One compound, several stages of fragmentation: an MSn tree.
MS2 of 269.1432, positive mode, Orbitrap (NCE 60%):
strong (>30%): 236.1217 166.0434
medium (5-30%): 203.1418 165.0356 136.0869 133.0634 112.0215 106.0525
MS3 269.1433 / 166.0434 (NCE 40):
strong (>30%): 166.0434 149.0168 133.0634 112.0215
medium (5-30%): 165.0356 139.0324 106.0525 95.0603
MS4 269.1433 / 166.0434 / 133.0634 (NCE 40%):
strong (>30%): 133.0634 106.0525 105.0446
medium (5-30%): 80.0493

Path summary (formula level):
C12H21N4OS+, minus C5H13NO gives C7H8N3S+, minus HS gives C7H7N3+
1. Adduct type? [M+H]+
2. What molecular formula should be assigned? C12H20N4OS
3. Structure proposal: CC(C)CCNc1ncnc2c1S(=N)(=O)CCC2
4. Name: 5-imino-4-[(3-methylbutyl)amino]-6H,7H,8H-5lambda6-thiopyrano[3,2-d]pyrimidin-5-one
